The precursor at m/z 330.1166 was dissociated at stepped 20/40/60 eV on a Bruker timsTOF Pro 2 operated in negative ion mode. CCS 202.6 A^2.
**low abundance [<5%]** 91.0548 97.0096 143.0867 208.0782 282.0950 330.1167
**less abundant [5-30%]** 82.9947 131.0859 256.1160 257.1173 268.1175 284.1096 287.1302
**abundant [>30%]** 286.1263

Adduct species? [M-H]-
What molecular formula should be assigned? C18H21NO3S
Functional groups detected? carboxylic acid, alcohol, tertiary amine, benzene ring, piperidine, thiophene
Which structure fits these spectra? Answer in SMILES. C1CN(Cc2csc(C(=O)O)c2)CC(CO)C1c1ccccc1
